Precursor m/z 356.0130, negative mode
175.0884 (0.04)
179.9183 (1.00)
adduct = [M-H]-
formula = C15H14Cl3N3O
fragments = 179.9183 C5HCl3N-, 175.0884 C10H11N2O-
smiles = Cc1ccnc(C(C)C)c1NC(=O)c1cc(Cl)c(Cl)nc1Cl
instrument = Orbitrap ID-X
collision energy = NCE 60
